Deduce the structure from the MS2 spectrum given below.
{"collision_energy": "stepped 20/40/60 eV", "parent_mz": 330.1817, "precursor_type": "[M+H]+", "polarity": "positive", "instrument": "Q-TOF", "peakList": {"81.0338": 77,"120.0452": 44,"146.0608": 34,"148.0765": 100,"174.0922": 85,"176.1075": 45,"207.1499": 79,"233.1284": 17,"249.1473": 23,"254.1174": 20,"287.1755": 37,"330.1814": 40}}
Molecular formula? C18H23N3O3. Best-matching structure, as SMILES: CCN1CC(CN(C)C(=O)NCc2ccco2)Oc2ccccc21.
